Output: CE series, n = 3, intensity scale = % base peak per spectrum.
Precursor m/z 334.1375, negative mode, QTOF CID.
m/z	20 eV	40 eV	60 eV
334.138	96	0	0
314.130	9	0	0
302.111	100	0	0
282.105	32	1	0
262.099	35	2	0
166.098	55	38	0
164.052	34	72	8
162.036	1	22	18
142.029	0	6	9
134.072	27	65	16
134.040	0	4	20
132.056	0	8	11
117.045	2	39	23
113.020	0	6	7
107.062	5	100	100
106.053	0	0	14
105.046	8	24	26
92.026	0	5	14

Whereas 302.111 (C16H14F2N3O-) is the most intense fragment under gentle conditions, 107.062 (C6H7N2-) prevails under harsh ones.
What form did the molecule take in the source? [M-H]-
MS2 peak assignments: 302.111 C16H14F2N3O-, 282.105 C16H13FN3O-, 262.099 C16H12N3O-, 166.098 C8H12N3O-, 164.052 C9H7FNO-, 162.036 C9H5FNO-, 134.072 C7H8N3-, 134.040 C8H5FN-
Give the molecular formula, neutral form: C17H19F2N3O2
Structure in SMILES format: C1C(OC)CC(c2ncc[nH]2)N1C(=O)CCc1cccc(F)c1F
